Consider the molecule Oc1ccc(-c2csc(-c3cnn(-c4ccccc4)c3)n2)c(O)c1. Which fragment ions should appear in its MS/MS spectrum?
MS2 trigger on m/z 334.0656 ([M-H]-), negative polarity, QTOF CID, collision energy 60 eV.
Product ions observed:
strong (>30%): 137.007 141.046 [C9H5N2-] 163.994 165.002
medium (5-30%): 109.012 117.045 120.003 135.999 168.057
weak (<5%): 77.040 [C6H5-] 92.050 97.012 105.034 121.011
Collision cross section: 186.0
